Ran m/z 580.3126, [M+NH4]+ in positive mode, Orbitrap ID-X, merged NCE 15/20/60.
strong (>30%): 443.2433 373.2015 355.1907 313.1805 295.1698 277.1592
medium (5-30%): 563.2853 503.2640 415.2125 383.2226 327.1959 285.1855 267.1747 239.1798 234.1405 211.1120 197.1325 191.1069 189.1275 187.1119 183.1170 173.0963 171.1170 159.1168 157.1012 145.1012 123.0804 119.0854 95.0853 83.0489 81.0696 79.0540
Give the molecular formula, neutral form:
C30H42O10
Annotated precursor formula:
C30H46NO10+
Major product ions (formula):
503.2640 C28H39O8+; 443.2433 C26H35O6+; 373.2015 C22H29O5+; 355.1907 C22H27O4+; 191.1069 C12H15O2+
Equivalents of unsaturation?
10
How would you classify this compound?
Prenol lipids / Diterpenoids
Annotated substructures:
ester; ketone
Structure, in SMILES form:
CCCC(=O)OC1C(C)CC2(OC(C)=O)C(=O)C3(C)C4CC(C)(C)C(OC(C)=O)C4C(=O)C3(C)C(OC(C)=O)C12
